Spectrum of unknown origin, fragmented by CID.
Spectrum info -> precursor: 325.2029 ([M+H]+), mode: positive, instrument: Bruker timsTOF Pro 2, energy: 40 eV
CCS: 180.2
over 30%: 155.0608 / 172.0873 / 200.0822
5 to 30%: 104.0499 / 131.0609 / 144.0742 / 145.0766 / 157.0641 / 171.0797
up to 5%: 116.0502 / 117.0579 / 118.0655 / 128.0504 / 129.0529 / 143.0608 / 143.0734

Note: [M+H]+ assumed; M = 325.2029 - 1.0073 = 324.1956 Da.
Of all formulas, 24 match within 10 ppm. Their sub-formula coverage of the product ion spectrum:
C19H24N4O +1.9 ppm, 96%
C9H22F2N10O +3.1 ppm, 69%
C17H29N2O2P -3.2 ppm, 20%
C9H25FN10S -3.8 ppm, 34%
C12H21FN10 +6.6 ppm, 64%
On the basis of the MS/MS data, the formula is C19H24N4O (+1.9 ppm; 10 rings and double bonds).
Main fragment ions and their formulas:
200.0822 C11H10N3O+, loss of C8H15N
172.0873 C10H10N3+, loss of C9H15NO
171.0797 C12H11O+, loss of C7H14N4
157.0641 C11H9O+, loss of C8H16N4
155.0608 C10H7N2+, loss of C9H18N2O
145.0766 C9H9N2+, loss of C10H16N2O
128.0504 C9H6N+, loss of C10H19N3O
118.0655 C8H8N+, loss of C11H17N3O
104.0499 C7H6N+, loss of C12H19N3O
Matched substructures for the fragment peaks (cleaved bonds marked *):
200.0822 *C(=O)c1cccc(Nc2cnn(C)c2)c1
172.0873 *c1cccc(Nc2cnn(C)c2)c1
The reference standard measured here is N-cyclopentyl-N-cyclopropyl-3-[(1-methyl-1H-pyrazol-4-yl)amino]benzamide, C19H24N4O, Cn1cc(Nc2cccc(C(=O)N(C3CCCC3)C3CC3)c2)cn1.
